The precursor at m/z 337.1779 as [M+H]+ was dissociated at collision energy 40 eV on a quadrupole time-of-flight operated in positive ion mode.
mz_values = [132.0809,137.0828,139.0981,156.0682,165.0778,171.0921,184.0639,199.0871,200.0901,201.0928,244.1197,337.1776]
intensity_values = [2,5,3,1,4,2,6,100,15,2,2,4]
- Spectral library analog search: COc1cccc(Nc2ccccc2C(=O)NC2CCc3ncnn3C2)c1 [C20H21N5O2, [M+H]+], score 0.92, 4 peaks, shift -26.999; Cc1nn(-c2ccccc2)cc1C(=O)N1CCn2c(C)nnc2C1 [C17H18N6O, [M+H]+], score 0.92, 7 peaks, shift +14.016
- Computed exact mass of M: 336.1699
- Top-ranked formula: C18H20N6O
- What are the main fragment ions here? 199.0871 C12H11N2O+; 165.0778 C7H9N4O+; 137.0828 C6H9N4+
- Output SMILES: CCc1c(C(=O)N2CCn3c(C)nnc3C2)cnn1-c1ccccc1
